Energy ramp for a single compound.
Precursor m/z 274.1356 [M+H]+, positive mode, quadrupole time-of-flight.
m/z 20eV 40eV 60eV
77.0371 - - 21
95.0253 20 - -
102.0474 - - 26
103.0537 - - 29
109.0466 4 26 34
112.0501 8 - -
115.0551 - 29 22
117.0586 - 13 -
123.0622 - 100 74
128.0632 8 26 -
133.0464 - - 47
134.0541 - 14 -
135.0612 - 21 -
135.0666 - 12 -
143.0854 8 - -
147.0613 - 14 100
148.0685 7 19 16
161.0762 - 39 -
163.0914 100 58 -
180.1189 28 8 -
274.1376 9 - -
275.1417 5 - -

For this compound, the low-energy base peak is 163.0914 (C11H12F+) and the high-energy base peak is 147.0613 (C10H8F+).
Main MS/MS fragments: 180.1189 C11H15FN+; 163.0914 C11H12F+; 161.0762 C11H10F+; 148.0685 C10H9F+; 147.0613 C10H8F+; 135.0612 C9H8F+; 134.0541 C9H7F+; 133.0464 C9H6F+
State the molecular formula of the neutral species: C15H16FN3O
Write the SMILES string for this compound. Cc1cc(C(NC(=O)c2cn[nH]c2)C2CC2)ccc1F
